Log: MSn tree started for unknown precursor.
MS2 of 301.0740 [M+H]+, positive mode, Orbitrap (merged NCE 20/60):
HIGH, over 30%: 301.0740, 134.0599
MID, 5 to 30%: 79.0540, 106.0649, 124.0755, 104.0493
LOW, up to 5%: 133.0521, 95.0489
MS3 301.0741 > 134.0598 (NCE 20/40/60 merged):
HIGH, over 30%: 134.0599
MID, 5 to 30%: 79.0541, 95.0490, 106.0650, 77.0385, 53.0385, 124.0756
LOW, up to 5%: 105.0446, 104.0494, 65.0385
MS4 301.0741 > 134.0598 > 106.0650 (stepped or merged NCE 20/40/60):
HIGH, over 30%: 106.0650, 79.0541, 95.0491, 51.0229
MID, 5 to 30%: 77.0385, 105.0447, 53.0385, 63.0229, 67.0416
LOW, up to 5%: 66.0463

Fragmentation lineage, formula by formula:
C16H14ClN2O2+ -(C8H6ClNO)-> C8H8NO+ -(CO)-> C7H8N+
Q: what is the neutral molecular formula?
C16H13ClN2O2
Which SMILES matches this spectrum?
Cc1ccc2oc(C(=O)Nc3cccc(Cl)c3C)cc2n1
